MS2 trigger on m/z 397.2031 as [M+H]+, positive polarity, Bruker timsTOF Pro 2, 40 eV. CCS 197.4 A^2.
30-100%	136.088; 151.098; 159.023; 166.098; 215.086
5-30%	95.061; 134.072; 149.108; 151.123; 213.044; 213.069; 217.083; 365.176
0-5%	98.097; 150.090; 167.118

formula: C17H28N6O3S
smiles: COCc1nc2n(n1)CCCC2NS(=O)(=O)c1c(C)nn(CC(C)C)c1C
